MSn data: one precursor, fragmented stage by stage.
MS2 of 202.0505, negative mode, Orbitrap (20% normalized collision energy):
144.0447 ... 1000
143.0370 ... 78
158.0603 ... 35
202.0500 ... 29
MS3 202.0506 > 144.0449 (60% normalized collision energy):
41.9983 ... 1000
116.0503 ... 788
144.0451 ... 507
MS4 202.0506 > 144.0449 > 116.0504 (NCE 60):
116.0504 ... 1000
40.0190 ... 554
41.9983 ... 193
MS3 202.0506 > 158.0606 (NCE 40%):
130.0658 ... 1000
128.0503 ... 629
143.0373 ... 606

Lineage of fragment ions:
C11H8NO3- -(C2H2O2)-> C9H6NO- -(CO)-> C8H6N-
C11H8NO3- -(CO2)-> C10H8NO-
1. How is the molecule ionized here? [M-H]-
2. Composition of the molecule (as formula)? C11H9NO3
3. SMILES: COc1cc(C(=O)O)c2ccccc2n1
